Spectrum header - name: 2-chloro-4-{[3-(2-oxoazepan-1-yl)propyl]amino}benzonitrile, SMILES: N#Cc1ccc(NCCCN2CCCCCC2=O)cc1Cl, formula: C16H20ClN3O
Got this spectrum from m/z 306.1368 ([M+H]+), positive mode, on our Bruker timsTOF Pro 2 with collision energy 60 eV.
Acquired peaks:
INTENSE (> 30 %):
98.097
MODERATE (5–30 %):
126.092, 154.123
FAINT (≤ 5 %):
81.070, 69.070, 70.065
